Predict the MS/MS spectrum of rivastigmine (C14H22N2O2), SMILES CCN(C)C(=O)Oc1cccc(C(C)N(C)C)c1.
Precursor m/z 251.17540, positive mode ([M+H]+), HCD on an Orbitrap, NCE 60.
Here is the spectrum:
STRONG | 58.02864, 86.05991
MEDIUM | 46.06508
WEAK | 105.06977
